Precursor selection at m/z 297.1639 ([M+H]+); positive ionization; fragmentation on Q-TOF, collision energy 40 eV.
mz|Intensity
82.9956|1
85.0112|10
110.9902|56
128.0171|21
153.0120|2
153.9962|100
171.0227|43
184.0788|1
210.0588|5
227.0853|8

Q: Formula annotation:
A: C15H24N2O2S
Q: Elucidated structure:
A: CC(C)CN(CC(C)(C)C)C(=O)c1ccc(C(N)=O)s1
Q: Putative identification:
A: N2-(2,2-dimethylpropyl)-N2-(2-methylpropyl)thiophene-2,5-dicarboxamide
